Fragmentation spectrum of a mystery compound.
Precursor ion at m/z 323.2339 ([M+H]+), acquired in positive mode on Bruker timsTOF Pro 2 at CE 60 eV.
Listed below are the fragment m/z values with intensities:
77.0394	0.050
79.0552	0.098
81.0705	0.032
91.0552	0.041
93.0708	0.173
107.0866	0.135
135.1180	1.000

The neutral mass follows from [M+H]+ as 323.2339 - 1.0073 = 322.2266 Da.
How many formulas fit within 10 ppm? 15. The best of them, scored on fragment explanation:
C18H30N2O3 +3.0 ppm, 100%
C16H27FN6 -4.7 ppm, 100%
C23H30O -9.4 ppm, 100%
Coverage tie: C18H30N2O3 and C23H30O. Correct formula C18H30N2O3, mass error +3.0 ppm, RDBE 5.
Subformula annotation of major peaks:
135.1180 C10H15+, loss of C8H16N2O3
107.0866 C8H11+, loss of C10H20N2O3
93.0708 C7H9+, loss of C11H22N2O3
81.0705 C6H9+, loss of C12H22N2O3
79.0552 C6H7+, loss of C12H24N2O3
Bond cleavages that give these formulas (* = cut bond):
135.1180 *C12CC3CC(CC(C3)C1)C2
Verdict: (2S)-3-[4-(adamantane-1-carbonyl)piperazin-1-yl]propane-1,2-diol, formula C18H30N2O3, SMILES O=C(N1CCN(CC(O)CO)CC1)C12CC3CC(CC(C3)C1)C2.
